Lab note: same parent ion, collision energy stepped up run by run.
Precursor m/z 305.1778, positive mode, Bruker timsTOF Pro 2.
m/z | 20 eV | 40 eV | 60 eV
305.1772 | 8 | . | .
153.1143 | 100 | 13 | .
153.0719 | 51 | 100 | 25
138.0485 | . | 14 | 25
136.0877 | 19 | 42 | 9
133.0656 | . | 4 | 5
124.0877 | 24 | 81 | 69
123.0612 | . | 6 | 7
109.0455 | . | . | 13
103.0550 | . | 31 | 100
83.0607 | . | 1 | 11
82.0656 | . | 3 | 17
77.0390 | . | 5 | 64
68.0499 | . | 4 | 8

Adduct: [M+H]+
Fragments: 153.0719 C9H10FO+; 109.0455 C7H6F+; 77.0390 C6H5+
Formula: C16H21FN4O
Name: [(5-cyclopropyl-4-methyl-4H-1,2,4-triazol-3-yl)methyl][1-(2-fluoro-6-methoxyphenyl)ethyl]amine
Smiles: COc1cccc(F)c1C(C)NCc1nnc(C2CC2)n1C
